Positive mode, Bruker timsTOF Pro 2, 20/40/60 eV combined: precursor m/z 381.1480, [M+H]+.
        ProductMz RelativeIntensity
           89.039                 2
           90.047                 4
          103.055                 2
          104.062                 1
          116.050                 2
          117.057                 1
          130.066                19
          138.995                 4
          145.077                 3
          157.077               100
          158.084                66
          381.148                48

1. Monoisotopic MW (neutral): 380.1404
2. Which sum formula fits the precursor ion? C21H22ClN4O+
3. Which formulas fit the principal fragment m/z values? 158.084 C10H10N2+, 157.077 C10H9N2+, 145.077 C9H9N2+, 138.995 C7H4ClO+, 130.066 C9H8N+, 90.047 C7H6+
4. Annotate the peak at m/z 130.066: C9H8N+
5. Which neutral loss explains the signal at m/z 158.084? C11H12ClN2O
6. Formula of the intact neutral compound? C21H21ClN4O
7. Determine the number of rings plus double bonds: 13
8. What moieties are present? amide, tertiary amine, benzene ring, piperazine, imidazole, aryl chloride
9. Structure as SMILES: O=C(c1ccc(Cl)cc1)N1CCN(Cc2ccc(-n3ccnc3)cc2)CC1
